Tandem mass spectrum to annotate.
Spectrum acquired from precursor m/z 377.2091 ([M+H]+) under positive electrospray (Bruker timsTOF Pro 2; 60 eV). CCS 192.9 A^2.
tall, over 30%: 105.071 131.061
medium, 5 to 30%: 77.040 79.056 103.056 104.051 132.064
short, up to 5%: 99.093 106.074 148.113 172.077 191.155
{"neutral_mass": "376.2012", "precursor_ion": "C21H25N6O+", "fragments": "105.071 C8H9+, 104.051 C7H6N+, 103.056 C8H7+, 79.056 C6H7+, 77.040 C6H5+", "diagnostic_ions": "77.040 = phenyl", "formula": "C21H24N6O", "rdbe": "13", "groups": "amide; tertiary amine; benzene ring; piperazine", "smiles": "c1ccc(CCN2CCN(C(=O)Cc3ccc(-n4cnnn4)cc3)CC2)cc1"}
